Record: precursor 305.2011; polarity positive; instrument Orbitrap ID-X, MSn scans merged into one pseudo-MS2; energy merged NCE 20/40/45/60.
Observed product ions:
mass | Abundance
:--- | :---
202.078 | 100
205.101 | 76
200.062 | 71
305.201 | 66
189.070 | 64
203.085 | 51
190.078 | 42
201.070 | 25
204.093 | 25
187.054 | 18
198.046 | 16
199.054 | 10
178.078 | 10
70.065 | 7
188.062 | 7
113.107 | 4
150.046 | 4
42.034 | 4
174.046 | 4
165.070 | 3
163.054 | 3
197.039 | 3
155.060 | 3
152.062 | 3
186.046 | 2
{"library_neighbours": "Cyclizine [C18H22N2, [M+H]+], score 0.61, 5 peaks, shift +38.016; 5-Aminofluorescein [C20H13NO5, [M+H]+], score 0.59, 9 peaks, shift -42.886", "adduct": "[M+H]+", "formula": "C21H24N2", "fragments": "205.101 C16H13+; 202.078 C16H10+; 200.062 C16H8+", "smiles": "CN1CCN(CC2c3ccccc3C=Cc3ccccc32)CC1"}
